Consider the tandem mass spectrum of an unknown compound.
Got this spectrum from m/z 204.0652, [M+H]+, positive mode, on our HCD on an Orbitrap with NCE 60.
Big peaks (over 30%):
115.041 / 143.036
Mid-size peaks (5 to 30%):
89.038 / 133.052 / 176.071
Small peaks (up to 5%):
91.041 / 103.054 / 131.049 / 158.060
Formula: C11H9NO3
Smiles: c1cccc2c(OC)nc(C(=O)O)cc12
